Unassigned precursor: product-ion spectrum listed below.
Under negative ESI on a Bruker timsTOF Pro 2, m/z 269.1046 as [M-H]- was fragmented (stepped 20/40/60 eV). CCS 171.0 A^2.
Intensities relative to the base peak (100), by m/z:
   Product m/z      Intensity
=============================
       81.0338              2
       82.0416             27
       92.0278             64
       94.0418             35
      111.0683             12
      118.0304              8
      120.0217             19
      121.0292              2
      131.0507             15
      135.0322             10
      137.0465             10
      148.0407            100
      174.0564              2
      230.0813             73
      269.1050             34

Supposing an [M-H]- ion, M works out to 269.1046 + 1.0073 = 270.1119 Da.
Mass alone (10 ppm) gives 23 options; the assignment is C14H14N4O2, error +0.7 ppm, RDBE 10.
Interpreting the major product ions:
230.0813 C11H10N4O2-, loss of C3H3
148.0407 C8H6NO2-, loss of C6H7N3
120.0217 C5H2N3O-, loss of C9H11NO
94.0418 C4H4N3-, loss of C10H9NO2
82.0416 C3H4N3-, loss of C11H9NO2
The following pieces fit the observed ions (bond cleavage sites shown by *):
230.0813 *Oc1ccc(C(=O)NCCc2nnc[nH]2)cc1
94.0418 *CCc1nnc[nH]1
82.0416 *Cc1nnc[nH]1
Record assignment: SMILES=C#CCOc1ccc(C(=O)NCCc2nnc[nH]2)cc1; formula=C14H14N4O2
